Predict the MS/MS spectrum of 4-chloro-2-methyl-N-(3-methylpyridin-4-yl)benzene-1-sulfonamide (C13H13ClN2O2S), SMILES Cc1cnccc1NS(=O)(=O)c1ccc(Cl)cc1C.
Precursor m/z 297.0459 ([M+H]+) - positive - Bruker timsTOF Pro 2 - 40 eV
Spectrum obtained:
108.0685 100 C6H8N2+
80.0500 11 C5H6N+
125.0158 10 C7H6Cl+
107.0606 8 C6H7N2+
81.0578 7
79.0421 2 C5H5N+
297.0461 2 C13H14ClN2O2S+
CCS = 166.5
